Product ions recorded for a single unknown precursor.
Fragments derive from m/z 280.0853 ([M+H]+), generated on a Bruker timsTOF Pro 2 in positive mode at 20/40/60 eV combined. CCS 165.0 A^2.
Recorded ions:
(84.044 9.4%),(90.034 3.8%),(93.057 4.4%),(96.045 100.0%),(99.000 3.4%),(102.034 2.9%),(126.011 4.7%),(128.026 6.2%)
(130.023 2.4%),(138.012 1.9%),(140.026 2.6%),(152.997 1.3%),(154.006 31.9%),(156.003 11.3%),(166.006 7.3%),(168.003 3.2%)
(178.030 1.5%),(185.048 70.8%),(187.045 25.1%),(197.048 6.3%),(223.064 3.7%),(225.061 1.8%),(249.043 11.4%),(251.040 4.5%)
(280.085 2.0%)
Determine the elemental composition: C13H14ClN3O2. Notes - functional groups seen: amide; aniline nitrogen; benzene ring; aryl chloride. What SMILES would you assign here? CNC(=O)c1ccc(NCc2ncc(C)o2)cc1Cl.
